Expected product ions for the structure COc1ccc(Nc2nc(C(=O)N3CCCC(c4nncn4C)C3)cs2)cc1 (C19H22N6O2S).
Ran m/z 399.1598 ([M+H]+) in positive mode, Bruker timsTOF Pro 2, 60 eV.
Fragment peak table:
90.033 (26) C6H4N+
107.049 (21) C7H7O+
110.075 (23)
120.999 (83)
134.005 (38)
134.062 (250)
134.071 (74) C7H8N3+
138.103 (30) C7H12N3+
148.995 (96) C7H3NOS+
150.004 (73)
164.017 (173) C8H6NOS+
165.025 (999)
174.023 (87)
190.019 (188)
205.044 (270) C10H9N2OS+
